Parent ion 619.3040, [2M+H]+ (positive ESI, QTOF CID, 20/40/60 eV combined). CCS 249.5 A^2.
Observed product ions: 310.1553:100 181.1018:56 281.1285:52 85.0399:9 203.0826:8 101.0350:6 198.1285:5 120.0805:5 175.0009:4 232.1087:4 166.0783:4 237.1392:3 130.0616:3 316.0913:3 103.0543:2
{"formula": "C18H19N3O2", "fragments": "310.1553 C18H20N3O2+; 281.1285 C17H17N2O2+; 181.1018 C14H13+", "smiles": "O=C1NCC(C(=O)NCC(c2ccccc2)c2ccccc2)N1"}
